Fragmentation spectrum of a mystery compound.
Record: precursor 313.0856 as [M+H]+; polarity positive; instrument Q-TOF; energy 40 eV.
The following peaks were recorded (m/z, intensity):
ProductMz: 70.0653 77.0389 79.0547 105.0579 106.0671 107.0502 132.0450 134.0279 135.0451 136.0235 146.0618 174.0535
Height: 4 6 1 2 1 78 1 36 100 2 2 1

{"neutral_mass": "312.0780", "precursor_ion": "C13H17N2O5S+", "fragments": "135.0451 C8H7O2+; 134.0279 C4H8NO2S+; 107.0502 C7H7O+", "diagnostic_ions": "77.0389 = phenyl", "formula": "C13H16N2O5S", "rdbe": "7", "groups": "carboxylic acid, amide, sulfonamide, benzene ring", "name": "4-{[2-(1,1-dioxo-1lambda6,2-thiazolidin-2-yl)acetamido]methyl}benzoic acid", "smiles": "O=C(CN1CCCS1(=O)=O)NCc1ccc(C(=O)O)cc1"}
